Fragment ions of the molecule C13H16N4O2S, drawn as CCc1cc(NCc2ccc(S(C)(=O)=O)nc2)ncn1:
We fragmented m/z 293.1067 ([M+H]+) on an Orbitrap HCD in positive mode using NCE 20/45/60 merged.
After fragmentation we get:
| m/z | rel. int. | ion |
|---|---|---|
| 53.0386 | 5 |  |
| 80.0494 | 11 | C5H6N+ |
| 107.0603 | 5 | C6H7N2+ |
| 108.0443 | 29 |  |
| 108.0681 | 7 | C6H8N2+ |
| 119.0603 | 3 | C7H7N2+ |
| 122.0712 | 3 | C6H8N3+ |
| 123.0790 | 6 | C6H9N3+ |
| 124.0868 | 4 | C6H10N3+ |
| 136.0870 | 3 | C7H10N3+ |
| 137.0947 | 4 | C7H11N3+ |
| 148.0869 | 2 |  |
| 174.1027 | 7 |  |
| 185.0821 | 2 | C10H9N4+ |
| 186.1027 | 3 |  |
| 199.0979 | 5 | C11H11N4+ |
| 213.1136 | 41 | C12H13N4+ |
| 214.1212 | 21 | C12H14N4+ |
| 293.1067 | 100 | C13H17N4O2S+ |
